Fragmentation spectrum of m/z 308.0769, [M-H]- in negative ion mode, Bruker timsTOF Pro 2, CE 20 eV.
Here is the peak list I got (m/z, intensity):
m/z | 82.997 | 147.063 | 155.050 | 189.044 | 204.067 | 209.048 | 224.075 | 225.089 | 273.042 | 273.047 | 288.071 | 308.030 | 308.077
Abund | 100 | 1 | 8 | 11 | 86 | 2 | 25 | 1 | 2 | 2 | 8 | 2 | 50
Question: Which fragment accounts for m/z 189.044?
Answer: C10H7NO3-
Question: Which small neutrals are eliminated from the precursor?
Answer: FH (hydrogen fluoride) to 288.071
Question: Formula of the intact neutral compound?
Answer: C15H16FNO3S
Question: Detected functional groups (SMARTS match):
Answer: amide; methoxy; benzene ring; thiophene; aryl fluoride
Question: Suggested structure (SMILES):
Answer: O(C)c1cc(F)c(C(C)NC(=O)c2cccs2)cc1OC
